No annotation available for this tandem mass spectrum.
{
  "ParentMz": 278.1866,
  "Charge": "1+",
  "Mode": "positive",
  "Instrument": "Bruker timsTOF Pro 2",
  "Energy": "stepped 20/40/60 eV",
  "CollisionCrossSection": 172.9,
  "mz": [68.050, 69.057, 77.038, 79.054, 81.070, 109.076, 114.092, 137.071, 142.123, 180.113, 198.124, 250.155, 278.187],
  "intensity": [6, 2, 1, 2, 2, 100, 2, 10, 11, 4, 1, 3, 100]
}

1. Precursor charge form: [M+H]+
2. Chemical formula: C15H23N3O2
3. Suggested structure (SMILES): Cc1n[nH]c(C)c1CC(=O)N1CCOCC1C1CCC1
4. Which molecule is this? 1-(3-cyclobutylmorpholin-4-yl)-2-(3,5-dimethyl-1H-pyrazol-4-yl)ethan-1-one
